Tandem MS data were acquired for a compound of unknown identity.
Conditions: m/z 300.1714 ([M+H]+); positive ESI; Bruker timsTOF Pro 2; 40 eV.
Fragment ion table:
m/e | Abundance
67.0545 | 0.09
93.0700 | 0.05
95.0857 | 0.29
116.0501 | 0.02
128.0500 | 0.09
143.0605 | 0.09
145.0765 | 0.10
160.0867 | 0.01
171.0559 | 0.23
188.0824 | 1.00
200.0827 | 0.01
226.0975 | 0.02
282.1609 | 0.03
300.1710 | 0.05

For [M+H]+ the neutral molecule weighs 300.1714 - 1.0073 = 299.1641.
Accurate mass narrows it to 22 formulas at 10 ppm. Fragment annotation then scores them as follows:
C8H23FN7O2P +2.1 ppm, 96%
C17H21N3O2 +2.5 ppm, 100%
C12H22ClN7 +5.4 ppm, 82%
C17H21N3O2 (+2.5 ppm, RDBE 9) gives the best fit to the product ions.
Fragment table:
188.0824 C10H10N3O+, loss of C7H12O
171.0559 C10H7N2O+, loss of C7H15NO
145.0765 C9H9N2+, loss of C8H13NO2
143.0605 C9H7N2+, loss of C8H15NO2
128.0500 C9H6N+, loss of C8H16N2O2
95.0857 C7H11+, loss of C10H11N3O2
67.0545 C5H7+, loss of C12H15N3O2
Correct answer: CC1(CO)CCCC1Nc1cc(C(N)=O)c2ccccc2n1 with formula C17H21N3O2
